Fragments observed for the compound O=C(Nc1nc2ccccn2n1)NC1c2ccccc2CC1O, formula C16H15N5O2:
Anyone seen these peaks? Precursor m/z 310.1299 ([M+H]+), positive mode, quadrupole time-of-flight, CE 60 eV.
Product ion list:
major [30-100%]: 77.0387 [C6H5+],105.0702 [C8H9+],135.0672 [C6H7N4+],161.0467 [C7H5N4O+]
moderate [5-30%]: 79.0544 [C6H7+],91.0545 [C7H7+],93.0450,103.0544 [C8H7+],115.0548 [C9H7+],118.0401 [C6H4N3+],119.0483 [C8H7O+],133.0657 [C9H9O+]
CCS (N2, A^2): 172.9
